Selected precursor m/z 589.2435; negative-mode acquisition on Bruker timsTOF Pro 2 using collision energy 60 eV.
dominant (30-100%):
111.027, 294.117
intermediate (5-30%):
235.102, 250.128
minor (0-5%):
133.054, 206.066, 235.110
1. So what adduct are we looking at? [2M-H]-
2. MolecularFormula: C15H21NO3S
3. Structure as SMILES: Cc1scc(C(=O)N2CCCC(CCC(=O)O)C2)c1C
